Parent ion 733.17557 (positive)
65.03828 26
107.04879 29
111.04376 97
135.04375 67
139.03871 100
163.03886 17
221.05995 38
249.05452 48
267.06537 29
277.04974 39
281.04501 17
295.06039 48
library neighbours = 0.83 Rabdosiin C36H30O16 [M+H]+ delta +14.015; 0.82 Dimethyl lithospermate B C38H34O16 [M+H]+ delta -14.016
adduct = [M+H]+
neutral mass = 732.1690
formula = C37H32O16
fragments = 295.06039 C17H11O5+; 277.04974 C17H9O4+; 249.05452 C16H9O3+; 221.05995 C15H9O2+; 139.03871 C7H7O3+; 135.04375 C8H7O2+; 111.04376 C6H7O2+; 107.04879 C7H7O+
class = Phenylpropanoids and polyketides / 2-arylbenzofuran flavonoids
smiles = C(=O)(C=Cc1ccc(O)c2c1C(C(=O)OC(Cc1ccc(O)c(O)c1)C(=O)OC)C(c1ccc(O)c(O)c1)O2)OC(Cc1ccc(O)c(O)c1)C(=O)O
name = 9''-Methyl salvianolate B
instrument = Orbitrap ID-X
collision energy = 60% (normalized)
